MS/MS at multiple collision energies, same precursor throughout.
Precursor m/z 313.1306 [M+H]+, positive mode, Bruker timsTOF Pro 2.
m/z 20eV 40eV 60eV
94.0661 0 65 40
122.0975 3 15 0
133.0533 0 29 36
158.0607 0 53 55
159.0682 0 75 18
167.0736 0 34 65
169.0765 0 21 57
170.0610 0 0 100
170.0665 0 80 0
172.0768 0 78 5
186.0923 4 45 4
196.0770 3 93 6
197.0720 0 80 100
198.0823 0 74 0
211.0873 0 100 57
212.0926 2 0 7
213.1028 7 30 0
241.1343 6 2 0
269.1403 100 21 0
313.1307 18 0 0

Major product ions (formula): 269.1403 C15H17N4O+, 170.0610 C11H8NO+, 158.0607 C10H8NO+. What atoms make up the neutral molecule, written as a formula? C16H16N4O3. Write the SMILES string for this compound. C(C(=O)O)C(=Cc1c(C)nnn1CC)c1nc2ccccc2o1.
